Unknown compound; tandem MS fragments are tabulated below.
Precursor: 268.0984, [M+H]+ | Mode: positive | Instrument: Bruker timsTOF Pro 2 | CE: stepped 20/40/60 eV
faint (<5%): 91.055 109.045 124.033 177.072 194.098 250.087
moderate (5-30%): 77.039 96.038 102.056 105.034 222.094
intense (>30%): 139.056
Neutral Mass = 267.0907
Precursor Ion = C13H15FNO4+
Fragments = 222.094 C12H13FNO2+, 139.056 C8H8FO+, 105.034 C7H5O+, 102.056 C4H8NO2+, 96.038 C6H5F+
Neutral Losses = CH2O2 (formic acid (or H2O + CO)) to 222.094
Diagnostic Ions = 109.045 = fluorobenzyl
Formula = C13H14FNO4
Rdbe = 7
Groups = carboxylic acid; amide; methoxy; benzene ring; aryl fluoride
Smiles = COc1ccc(CC(=O)NC2(C(=O)O)CC2)cc1F
Name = 1-[2-(3-fluoro-4-methoxyphenyl)acetamido]cyclopropane-1-carboxylic acid
